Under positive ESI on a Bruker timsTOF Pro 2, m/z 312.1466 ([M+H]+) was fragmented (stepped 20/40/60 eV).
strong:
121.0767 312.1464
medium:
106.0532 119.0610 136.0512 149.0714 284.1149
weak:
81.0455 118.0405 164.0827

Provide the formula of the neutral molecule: C16H17N5O2
Enter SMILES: CCOc1ncccc1-c1noc(C2CCCc3nccn32)n1
